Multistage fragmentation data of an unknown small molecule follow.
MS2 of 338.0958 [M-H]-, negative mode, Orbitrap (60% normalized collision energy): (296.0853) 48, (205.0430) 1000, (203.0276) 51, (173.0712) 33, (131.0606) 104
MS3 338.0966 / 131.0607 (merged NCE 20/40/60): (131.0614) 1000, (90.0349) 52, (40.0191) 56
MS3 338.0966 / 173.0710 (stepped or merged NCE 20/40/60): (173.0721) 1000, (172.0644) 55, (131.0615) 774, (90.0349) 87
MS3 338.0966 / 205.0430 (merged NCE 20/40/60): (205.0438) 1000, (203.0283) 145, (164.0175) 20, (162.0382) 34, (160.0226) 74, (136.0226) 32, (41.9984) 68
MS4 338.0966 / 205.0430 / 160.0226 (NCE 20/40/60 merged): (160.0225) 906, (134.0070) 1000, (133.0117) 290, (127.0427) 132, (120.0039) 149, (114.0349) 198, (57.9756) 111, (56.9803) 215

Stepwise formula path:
C18H16N3O2S-, minus C8H7NO gives C10H9N2OS-, minus CH3NO gives C9H6NS-
Q: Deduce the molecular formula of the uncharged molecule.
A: C18H17N3O2S
Q: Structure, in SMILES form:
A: CC(=O)Nc1cccc(Oc2nc(C)nc3sc4c(c23)CCC4)c1
